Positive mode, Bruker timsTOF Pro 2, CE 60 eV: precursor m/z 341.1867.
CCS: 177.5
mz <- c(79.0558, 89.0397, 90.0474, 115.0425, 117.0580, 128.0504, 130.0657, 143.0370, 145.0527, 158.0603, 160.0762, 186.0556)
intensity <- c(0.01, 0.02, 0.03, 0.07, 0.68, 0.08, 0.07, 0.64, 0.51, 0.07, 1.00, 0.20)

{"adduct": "[M+H]+", "formula": "C20H24N2O3", "smiles": "C1CCN(C(=O)c2c(OC)cnc3ccccc23)CC12CCCOC2"}
